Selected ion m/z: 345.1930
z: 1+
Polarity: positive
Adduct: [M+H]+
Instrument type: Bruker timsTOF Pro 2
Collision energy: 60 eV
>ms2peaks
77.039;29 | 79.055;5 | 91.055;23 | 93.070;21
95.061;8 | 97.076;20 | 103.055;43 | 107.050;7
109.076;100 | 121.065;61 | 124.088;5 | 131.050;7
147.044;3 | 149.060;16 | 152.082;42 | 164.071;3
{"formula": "C18H24N4O3", "name": "3-[(1,3-dimethyl-1H-pyrazol-5-yl)methyl]-1-(6-ethoxy-3,4-dihydro-2H-1-benzopyran-4-yl)urea", "smiles": "CCOc1ccc2c(c1)C(NC(=O)NCc1cc(C)nn1C)CCO2"}
